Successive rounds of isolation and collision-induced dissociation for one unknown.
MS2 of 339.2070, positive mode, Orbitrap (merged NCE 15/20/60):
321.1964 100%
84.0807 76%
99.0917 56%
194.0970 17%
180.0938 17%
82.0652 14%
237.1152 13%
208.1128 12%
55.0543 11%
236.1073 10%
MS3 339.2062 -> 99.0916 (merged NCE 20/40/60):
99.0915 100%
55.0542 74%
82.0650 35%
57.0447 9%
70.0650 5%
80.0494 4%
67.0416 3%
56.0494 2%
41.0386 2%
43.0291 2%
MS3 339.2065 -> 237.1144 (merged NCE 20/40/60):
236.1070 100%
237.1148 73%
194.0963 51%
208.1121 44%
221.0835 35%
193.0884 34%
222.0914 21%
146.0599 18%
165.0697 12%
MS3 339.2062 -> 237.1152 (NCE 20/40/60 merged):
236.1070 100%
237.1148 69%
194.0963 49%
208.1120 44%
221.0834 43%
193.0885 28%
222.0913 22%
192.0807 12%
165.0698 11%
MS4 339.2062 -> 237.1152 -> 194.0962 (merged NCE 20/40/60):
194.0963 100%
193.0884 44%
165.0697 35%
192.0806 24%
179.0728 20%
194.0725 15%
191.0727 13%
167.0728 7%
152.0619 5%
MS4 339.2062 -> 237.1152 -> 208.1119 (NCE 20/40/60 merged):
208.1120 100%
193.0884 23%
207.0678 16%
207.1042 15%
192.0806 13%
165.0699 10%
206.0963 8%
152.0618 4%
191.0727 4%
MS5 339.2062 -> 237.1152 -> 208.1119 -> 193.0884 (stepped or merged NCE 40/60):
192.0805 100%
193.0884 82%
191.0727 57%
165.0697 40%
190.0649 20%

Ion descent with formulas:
C21H27N2O2+ -(C16H16O2)-> C5H11N2+
C21H27N2O2+ -(C5H12NO)-> C16H15NO+ -(C2H3O)-> C14H12N+
C21H27N2O2+ -(C5H12NO)-> C16H15NO+ -(CHO)-> C15H14N+ -(CH3)-> C14H11N+
Question: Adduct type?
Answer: [M+H]+
Question: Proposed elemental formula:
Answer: C21H26N2O2
Question: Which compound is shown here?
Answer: 2-hydroxy-2,2-bis(3-methylphenyl)-N-(1-piperidinyl)acetamide
Question: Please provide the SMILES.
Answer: N(C(=O)C(O)(c1cccc(C)c1)c1cccc(C)c1)N1CCCCC1
